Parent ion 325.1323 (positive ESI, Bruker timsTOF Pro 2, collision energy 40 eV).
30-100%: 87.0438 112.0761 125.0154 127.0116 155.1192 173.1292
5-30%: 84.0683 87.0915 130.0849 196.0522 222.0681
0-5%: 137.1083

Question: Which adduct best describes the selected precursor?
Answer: [M+H]+
Question: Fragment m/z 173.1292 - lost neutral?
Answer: C8H5ClO
Question: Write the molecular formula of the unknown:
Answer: C16H21ClN2O3
Question: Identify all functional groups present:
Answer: carboxylic acid; amide; tertiary amine; benzene ring; piperazine; aryl chloride
Question: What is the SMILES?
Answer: O=C(O)CCCN1CCN(C(=O)Cc2ccc(Cl)cc2)CC1
